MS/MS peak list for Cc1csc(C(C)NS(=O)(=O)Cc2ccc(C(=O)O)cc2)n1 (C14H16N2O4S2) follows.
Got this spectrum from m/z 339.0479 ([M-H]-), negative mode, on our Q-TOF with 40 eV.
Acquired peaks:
170.028|100(C7H8NO2S-) 98.006|91(C4H4NS-) 78.972|42(HNO2S-) 205.012|31 135.043|17(C8H7O2-) 104.989|12(C2H3NO2S-) 70.995|9 196.042|8 134.037|7(C8H6O2-) 91.055|5(C7H7-) 114.001|4 63.961|4(O2S-) 96.960|2(HO4S-) 77.976|2(CH2O2S-) 187.001|2(C6H7N2OS2-)
CCS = 194.0
